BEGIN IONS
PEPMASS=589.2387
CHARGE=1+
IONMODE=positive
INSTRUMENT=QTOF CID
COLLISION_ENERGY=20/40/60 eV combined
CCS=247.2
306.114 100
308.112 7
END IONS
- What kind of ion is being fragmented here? [2M+Na]+
- what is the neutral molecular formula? C14H21NO3S
- Major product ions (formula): 306.114 C14H21NNaO3S+
- How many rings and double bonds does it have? 5
